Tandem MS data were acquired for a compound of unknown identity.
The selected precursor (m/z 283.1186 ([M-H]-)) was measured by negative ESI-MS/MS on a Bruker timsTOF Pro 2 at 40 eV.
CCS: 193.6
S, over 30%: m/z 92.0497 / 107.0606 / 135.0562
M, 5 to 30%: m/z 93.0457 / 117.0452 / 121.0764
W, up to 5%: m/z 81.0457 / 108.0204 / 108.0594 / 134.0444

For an [M-H]- ion, the uncharged species has mass 283.1186 + 1.0073 = 284.1259 Da.
Accurate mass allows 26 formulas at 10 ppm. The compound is C15H16N4O2 (-5.1 ppm, 10 rings plus double bonds).
Identify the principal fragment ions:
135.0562 C7H7N2O-, loss of C8H8N2O
117.0452 C7H5N2-, loss of C8H10N2O2
107.0606 C6H7N2-, loss of C9H8N2O2
93.0457 C5H5N2-, loss of C10H10N2O2
92.0497 C6H6N-, loss of C9H9N3O2
Candidate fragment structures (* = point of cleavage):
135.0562 *Nc1ccc(C(N)=O)cc1
107.0606 *CCc1nccn1C*
92.0497 *Nc1ccc(*)cc1
Result: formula C15H16N4O2, SMILES NC(=O)c1ccc(NC(=O)C2CCc3nccn3C2)cc1
